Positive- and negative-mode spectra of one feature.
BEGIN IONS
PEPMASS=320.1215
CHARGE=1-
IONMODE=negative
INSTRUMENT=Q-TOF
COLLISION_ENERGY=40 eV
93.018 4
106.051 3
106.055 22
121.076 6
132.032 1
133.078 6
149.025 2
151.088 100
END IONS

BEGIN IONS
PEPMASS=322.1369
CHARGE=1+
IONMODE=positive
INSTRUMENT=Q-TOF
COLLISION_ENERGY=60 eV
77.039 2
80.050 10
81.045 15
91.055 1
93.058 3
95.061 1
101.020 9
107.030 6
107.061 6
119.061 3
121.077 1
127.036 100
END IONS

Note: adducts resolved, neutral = 321.1288 from 320.1215 as [M-H]-, 321.1296 from 322.1369 as [M+H]+.
FORMULA	C16H17F2N3O2
FRAGMENTS	from the [M+H]+ precursor, 127.036 C7H5F2+; 107.061 C6H7N2+; 93.058 C6H7N+; 81.045 C4H5N2+; 80.050 C5H6N+
SMILES	O=C(NCc1cc(F)ccc1F)C1CCCOC1c1cn[nH]c1
NAME	(2R,3R)-N-[(2,5-difluorophenyl)methyl]-2-(1H-pyrazol-4-yl)oxane-3-carboxamide
